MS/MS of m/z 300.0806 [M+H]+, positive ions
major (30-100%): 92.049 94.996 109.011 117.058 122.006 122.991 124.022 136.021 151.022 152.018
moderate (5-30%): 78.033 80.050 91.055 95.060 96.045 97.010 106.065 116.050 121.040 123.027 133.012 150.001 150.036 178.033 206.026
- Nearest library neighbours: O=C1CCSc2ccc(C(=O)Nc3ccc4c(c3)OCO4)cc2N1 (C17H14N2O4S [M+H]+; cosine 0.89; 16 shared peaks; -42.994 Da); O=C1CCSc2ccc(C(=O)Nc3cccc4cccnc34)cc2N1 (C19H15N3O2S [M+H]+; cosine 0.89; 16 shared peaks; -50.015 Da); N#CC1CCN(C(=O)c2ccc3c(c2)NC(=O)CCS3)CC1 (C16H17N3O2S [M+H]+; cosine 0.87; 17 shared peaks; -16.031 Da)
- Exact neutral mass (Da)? 299.0728
- Deduce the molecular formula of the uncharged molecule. C15H13N3O2S
- Which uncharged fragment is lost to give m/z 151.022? C7H7N3O
- Output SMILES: O=C1CCSc2ccc(C(=O)Nc3cccnc3)cc2N1
- Title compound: 4-oxo-N-(pyridin-3-yl)-2,3,4,5-tetrahydro-1,5-benzothiazepine-7-carboxamide
- Instrument: Bruker timsTOF Pro 2
- CE: 60 eV
- CCS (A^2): 179.6
